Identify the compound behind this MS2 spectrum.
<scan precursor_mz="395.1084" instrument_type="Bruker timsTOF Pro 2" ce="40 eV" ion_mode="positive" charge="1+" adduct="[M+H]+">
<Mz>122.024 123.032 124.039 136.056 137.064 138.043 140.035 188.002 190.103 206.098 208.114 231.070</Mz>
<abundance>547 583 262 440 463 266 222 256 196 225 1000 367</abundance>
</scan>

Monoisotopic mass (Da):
394.0999
What's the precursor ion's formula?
C18H20FN2O5S+
For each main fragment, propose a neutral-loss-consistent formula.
208.114 C12H15FNO+; 206.098 C12H13FNO+; 190.103 C12H13FN+; 136.056 C8H7FN+; 124.039 C6H6NO2+; 123.032 C6H5NO2+; 122.024 C6H4NO2+
Write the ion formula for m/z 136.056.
C8H7FN+
What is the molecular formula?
C18H19FN2O5S
RDB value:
10
Which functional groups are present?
carboxylic acid, sulfonamide, benzene ring, pyridine, morpholine, aryl fluoride
Putative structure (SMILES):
c1ccc(C2CN(S(=O)(=O)c3cncc(C(=O)O)c3)C(C)(C)CO2)cc1F
